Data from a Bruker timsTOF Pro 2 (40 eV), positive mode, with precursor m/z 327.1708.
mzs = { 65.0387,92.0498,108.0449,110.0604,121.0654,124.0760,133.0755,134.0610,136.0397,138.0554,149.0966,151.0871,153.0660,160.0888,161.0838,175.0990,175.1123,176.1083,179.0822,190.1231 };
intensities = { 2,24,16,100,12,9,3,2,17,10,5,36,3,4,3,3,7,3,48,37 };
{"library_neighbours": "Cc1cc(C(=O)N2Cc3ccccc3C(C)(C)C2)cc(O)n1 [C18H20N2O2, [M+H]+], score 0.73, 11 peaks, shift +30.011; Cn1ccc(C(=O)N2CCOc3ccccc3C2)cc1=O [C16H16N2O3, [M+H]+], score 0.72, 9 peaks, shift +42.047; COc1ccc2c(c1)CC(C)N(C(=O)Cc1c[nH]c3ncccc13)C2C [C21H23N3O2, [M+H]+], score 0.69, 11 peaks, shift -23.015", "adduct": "[M+H]+", "formula": "C19H22N2O3", "rdbe": "10", "name": "4-(6-methoxy-1,3-dimethyl-1,2,3,4-tetrahydroisoquinoline-2-carbonyl)-6-methylpyridin-2-ol", "smiles": "COc1ccc2c(c1)CC(C)N(C(=O)c1cc(C)nc(O)c1)C2C"}
